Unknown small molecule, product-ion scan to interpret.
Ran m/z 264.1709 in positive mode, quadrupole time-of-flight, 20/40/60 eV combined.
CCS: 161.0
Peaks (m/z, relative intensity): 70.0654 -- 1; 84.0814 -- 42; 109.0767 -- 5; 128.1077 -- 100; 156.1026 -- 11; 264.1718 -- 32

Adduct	[M+H]+
Neutral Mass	263.1634
Precursor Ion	C14H22N3O2+
Fragments	156.1026 C8H14NO2+; 128.1077 C7H14NO+; 84.0814 C5H10N+
Formula	C14H21N3O2
Rdbe	6
Smiles	Cc1cccc(NC(=O)C2CCCN2CCCO)n1
Name	(2S)-1-(3-hydroxypropyl)-N-(6-methylpyridin-2-yl)pyrrolidine-2-carboxamide
